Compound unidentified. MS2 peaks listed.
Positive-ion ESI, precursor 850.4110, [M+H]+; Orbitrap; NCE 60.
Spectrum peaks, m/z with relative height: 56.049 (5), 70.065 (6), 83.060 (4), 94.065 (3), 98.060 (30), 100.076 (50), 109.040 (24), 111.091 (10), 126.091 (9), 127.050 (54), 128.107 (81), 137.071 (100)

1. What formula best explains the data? C42H51N13O7
2. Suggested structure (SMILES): CCn1nc(C)cc1C(=O)Nc1nc2cc(C(N)=O)cc(OC)c2n1CC=CCn1c(NC(=O)c2cc(C)nn2CC)nc2cc(C(N)=O)cc(OCCCN3CCOCC3)c21
3. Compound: diABZI STING agonist-1
